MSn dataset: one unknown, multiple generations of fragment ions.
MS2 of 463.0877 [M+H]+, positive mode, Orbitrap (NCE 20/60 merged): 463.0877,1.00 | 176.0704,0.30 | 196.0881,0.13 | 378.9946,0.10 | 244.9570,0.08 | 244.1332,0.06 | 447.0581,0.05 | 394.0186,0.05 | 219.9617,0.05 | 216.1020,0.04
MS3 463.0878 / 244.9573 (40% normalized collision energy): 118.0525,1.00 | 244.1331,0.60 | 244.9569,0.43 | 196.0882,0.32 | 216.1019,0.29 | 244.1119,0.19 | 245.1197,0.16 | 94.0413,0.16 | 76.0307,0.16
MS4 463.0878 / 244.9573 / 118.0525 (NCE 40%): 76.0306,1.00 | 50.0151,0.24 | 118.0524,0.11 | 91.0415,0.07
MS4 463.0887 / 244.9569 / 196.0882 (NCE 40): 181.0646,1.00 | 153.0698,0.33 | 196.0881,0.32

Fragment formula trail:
C21H24IN2O2+, minus C14H18O2 gives C7H6IN2+, minus I gives C7H6N2+
{"formula": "C21H23IN2O2", "smiles": "COc1cc2c(cc1OC)C(Nc1ccc(I)cc1)=NC1(CCCC1)C2"}
